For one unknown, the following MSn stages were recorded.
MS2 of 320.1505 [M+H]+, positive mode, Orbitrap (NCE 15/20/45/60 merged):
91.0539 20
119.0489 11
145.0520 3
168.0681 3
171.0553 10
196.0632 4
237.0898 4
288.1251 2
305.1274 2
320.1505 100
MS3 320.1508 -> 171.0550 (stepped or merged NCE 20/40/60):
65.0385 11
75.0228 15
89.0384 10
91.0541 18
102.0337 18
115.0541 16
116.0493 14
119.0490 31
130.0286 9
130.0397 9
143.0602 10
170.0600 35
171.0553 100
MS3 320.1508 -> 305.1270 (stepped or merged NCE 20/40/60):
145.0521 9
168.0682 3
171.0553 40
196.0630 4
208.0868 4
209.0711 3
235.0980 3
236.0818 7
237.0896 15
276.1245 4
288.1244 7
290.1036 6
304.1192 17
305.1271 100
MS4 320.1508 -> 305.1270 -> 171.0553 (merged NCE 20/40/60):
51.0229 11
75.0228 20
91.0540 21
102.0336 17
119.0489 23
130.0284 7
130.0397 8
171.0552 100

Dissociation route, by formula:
C18H18N5O+ -(CH3)-> C17H15N5O+
Formula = C18H17N5O
Smiles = COc1ccccc1-c1c(C)nn2c(-n3ccnc3)cc(C)nc12
Name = 7-(1H-imidazol-1-yl)-3-(2-methoxyphenyl)-2,5-dimethylpyrazolo[1,5-a]pyrimidine
